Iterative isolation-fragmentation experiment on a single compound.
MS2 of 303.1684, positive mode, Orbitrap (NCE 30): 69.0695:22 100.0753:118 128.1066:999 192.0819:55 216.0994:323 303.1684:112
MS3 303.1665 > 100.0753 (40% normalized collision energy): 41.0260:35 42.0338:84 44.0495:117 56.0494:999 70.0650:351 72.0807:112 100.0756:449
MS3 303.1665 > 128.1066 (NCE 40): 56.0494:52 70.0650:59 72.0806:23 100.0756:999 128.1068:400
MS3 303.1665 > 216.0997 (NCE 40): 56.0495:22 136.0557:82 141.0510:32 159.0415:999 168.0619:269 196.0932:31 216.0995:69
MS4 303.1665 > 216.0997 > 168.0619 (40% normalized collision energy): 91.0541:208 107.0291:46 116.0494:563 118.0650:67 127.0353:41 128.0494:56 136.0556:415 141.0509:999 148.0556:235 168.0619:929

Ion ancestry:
C15H22F3N2O+ -(C10H12F3N)-> C5H10NO+
C15H22F3N2O+ -(C8H8F3N)-> C7H14NO+
C15H22F3N2O+ -(C4H9NO)-> C11H13F3N+ -(C2H5F)-> C9H8F2N+
adduct: [M+H]+
formula: C15H21F3N2O
smiles: FC(F)(F)c1ccccc1CNCCCN1CCOCC1
